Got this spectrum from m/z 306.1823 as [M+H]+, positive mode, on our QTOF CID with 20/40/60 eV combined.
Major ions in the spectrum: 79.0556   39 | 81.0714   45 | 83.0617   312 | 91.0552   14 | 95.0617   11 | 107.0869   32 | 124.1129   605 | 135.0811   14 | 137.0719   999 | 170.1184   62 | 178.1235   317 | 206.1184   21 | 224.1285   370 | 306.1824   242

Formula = C16H23N3O3
Smiles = C12CCCCC1N(C(=O)CCn1cc(C)cn1)C(C(=O)O)C2
Name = 1-[3-(4-methyl-1H-pyrazol-1-yl)propanoyl]-octahydro-1H-indole-2-carboxylic acid
